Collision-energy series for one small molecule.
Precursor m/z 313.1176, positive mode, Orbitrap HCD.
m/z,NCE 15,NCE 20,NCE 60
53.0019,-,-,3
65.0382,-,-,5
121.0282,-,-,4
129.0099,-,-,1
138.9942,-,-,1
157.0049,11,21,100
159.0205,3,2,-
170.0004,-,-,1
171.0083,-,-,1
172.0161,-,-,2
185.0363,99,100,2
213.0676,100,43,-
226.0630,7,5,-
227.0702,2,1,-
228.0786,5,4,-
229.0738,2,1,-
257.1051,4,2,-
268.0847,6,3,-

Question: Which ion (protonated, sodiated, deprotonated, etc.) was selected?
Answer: [M+H]+
Question: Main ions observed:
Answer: 213.0676 C11H14ClO2+; 185.0363 C9H10ClO2+
Question: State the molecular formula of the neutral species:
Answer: C12H17ClN6O2
Question: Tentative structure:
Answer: CCOc1cc(CNn2nnnc2N)cc(Cl)c1OCC
Question: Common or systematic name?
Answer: N~1~-(3-chloro-4,5-diethoxybenzyl)-1H-tetrazole-1,5-diamine
